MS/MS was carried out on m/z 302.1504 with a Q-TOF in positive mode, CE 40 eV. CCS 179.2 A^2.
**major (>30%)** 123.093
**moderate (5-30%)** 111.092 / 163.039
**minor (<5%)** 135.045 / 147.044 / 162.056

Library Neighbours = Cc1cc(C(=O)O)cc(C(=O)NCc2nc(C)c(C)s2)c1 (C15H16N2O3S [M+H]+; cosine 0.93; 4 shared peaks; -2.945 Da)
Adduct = [M+H]+
Candidate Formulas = C16H19N3O3 (+1.6 ppm), C14H16FN7 (-6.6 ppm), C9H24N3O6P (+9.5 ppm), C13H23N3O3S (-9.6 ppm), C14H18F3N3O (+9.7 ppm); 31 CHNOPSFCl formulas within 10 ppm
Formula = C16H19N3O3
Fragments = 163.039 C9H7O3+, 123.093 C7H11N2+, 111.092 C6H11N2+
Groups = carboxylic acid; amide; benzene ring; pyrazole
Smiles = Cc1ccc(C(=O)NCc2c(C)nn(C)c2C)cc1C(=O)O
Name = 2-methyl-5-{[(1,3,5-trimethyl-1H-pyrazol-4-yl)methyl]carbamoyl}benzoic acid
